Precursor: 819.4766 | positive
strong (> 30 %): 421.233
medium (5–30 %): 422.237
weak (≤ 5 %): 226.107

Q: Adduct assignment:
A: [2M+Na]+
Q: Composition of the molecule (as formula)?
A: C21H30N6O2
Q: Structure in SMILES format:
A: c1(C)cc(C)nc(-n2nc(C)cc2NC(=O)CN2CCCC3(CCOCC3)C2)n1
Q: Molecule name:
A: N-[1-(4,6-dimethylpyrimidin-2-yl)-3-methyl-1H-pyrazol-5-yl]-2-{9-oxa-2-azaspiro[5.5]undecan-2-yl}acetamide
Q: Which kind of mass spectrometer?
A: Bruker timsTOF Pro 2
Q: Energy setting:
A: 60 eV
Q: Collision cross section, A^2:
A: 276.0
